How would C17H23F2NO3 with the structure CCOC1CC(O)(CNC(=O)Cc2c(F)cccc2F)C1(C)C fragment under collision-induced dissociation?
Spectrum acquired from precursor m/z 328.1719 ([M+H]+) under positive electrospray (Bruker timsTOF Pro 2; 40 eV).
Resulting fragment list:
67.054;0.03(C5H7+) 68.050;0.12(C4H6N+) 77.039;0.23(C6H5+) 80.050;0.03(C5H6N+) 81.071;0.03(C6H9+) 82.065;0.04(C5H8N+) 83.086;0.03(C6H11+) 91.055;0.21(C7H7+) 93.070;0.66(C7H9+) 94.065;0.05(C6H8N+) 95.073;0.19(C6H9N+) 95.085;0.05(C7H11+) 97.065;0.07(C6H9O+) 108.081;0.07(C7H10N+) 110.097;0.87(C7H12N+) 111.081;0.71(C7H11O+) 124.056;0.02(C7H7FN+) 127.036;1.00(C7H5F2+) 156.139;0.03(C9H18NO+) 172.057;0.36(C8H8F2NO+).
CCS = 172.9
